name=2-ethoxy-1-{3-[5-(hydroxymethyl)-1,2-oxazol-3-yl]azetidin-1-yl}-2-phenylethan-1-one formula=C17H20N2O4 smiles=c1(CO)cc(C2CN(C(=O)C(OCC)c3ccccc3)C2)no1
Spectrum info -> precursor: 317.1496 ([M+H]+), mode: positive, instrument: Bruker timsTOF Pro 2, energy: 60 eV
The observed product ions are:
77.039:6[C6H5+] 79.055:4[C6H7+] 80.050:4[C5H6N+] 91.055:100[C7H7+] 104.050:22[C7H6N+] 115.055:4[C9H7+] 117.058:5[C8H7N+] 117.070:3[C9H9+] 118.066:4[C8H8N+] 144.081:9[C10H10N+]
